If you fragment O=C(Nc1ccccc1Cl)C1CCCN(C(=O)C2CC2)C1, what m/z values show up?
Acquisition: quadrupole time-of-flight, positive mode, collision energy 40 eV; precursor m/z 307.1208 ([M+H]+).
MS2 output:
69.0340 87 C4H5O+
84.0812 999 C5H10N+
110.0604 39 C6H8NO+
112.0760 709 C6H10NO+
152.1074 185 C9H14NO+
221.0848 30 C12H14ClN2+
